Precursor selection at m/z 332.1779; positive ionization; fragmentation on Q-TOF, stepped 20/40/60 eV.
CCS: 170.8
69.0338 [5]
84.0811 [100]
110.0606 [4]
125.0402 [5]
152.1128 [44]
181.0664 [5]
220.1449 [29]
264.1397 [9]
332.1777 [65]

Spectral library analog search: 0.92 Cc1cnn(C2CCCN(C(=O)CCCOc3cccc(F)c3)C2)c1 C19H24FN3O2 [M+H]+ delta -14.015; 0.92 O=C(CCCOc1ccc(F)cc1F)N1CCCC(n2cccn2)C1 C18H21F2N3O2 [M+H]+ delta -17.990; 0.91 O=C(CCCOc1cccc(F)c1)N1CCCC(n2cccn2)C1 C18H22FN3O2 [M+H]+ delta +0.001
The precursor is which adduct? [M+H]+
State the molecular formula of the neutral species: C18H22FN3O2
Formula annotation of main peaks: 264.1397 C15H19FNO2+; 220.1449 C12H18N3O+; 181.0664 C10H10FO2+; 84.0811 C5H10N+; 69.0338 C4H5O+
Groups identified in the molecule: amide, benzene ring, piperidine, pyrazole, aryl fluoride
Predicted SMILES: O=C(CCCOc1ccc(F)cc1)N1CCCC(n2cccn2)C1
